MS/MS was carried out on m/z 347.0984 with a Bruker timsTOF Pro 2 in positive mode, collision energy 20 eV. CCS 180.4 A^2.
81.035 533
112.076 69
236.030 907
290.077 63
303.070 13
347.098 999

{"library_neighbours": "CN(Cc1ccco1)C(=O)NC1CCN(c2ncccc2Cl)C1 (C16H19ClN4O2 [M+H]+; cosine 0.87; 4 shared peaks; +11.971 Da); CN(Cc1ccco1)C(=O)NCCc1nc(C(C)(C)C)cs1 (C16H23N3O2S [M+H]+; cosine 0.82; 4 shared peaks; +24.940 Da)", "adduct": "[M+H]+", "neutral_mass": "346.0900", "formula": "C16H15FN4O2S", "fragments": "236.030 C10H7FN3OS+, 112.076 C6H10NO+", "name": "1-{5-[(3-fluorophenyl)methyl]-1,3,4-thiadiazol-2-yl}-3-[(furan-2-yl)methyl]-3-methylurea", "smiles": "CN(Cc1ccco1)C(=O)Nc1nnc(Cc2cccc(F)c2)s1"}
